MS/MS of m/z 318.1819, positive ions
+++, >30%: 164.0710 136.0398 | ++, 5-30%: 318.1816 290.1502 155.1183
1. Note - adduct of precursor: [M+H]+
2. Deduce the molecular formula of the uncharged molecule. C17H23N3O3
3. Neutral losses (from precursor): C2H4 (ethylene) to 290.1502
4. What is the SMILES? CCOc1nc(C)ccc1C(=O)N1CCCC2C(=O)N(C)CC21
5. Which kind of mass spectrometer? Bruker timsTOF Pro 2
6. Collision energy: 20 eV
7. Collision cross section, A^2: 178.2
